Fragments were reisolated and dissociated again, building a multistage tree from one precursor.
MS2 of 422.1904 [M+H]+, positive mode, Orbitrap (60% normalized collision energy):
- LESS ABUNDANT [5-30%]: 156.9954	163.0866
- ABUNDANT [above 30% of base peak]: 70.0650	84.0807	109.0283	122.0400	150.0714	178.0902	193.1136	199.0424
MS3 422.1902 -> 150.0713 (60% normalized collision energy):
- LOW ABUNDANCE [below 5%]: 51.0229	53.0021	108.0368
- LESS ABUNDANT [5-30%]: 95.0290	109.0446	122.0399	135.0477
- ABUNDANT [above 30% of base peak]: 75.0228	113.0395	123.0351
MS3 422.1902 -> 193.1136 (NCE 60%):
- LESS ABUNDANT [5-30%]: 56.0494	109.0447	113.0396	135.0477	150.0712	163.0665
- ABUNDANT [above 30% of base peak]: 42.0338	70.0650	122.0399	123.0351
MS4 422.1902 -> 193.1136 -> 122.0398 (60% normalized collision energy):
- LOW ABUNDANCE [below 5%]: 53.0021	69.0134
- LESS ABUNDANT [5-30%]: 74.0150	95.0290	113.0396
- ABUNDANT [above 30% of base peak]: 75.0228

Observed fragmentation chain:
C21H29FN3O3S+ -(C12H20N2O3S)-> C9H9FN+
C21H29FN3O3S+ -(C10H15NO3S)-> C11H14FN2+ -(C4H9N)-> C7H5FN+
Which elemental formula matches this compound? C21H28FN3O3S. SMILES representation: c1cc(S(=O)(=O)NCCN2CCN(c3ccc(F)cc3)CC2)ccc1OCCC.
